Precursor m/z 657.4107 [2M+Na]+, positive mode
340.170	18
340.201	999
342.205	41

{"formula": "C18H27N3O2", "precursor_ion": "C36H54N6NaO4+", "fragments": "340.201 C18H27N3NaO2+", "instrument": "Bruker timsTOF Pro 2", "collision_energy": "20 eV", "ccs": "253.9"}
